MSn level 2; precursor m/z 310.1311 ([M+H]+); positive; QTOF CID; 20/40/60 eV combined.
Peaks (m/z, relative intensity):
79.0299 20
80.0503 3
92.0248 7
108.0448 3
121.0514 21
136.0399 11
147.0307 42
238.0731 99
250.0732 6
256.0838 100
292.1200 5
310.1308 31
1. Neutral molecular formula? C16H15N5O2
2. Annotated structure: C1CC1COc1ccccc1NC(=O)c1nc2ncccn2n1
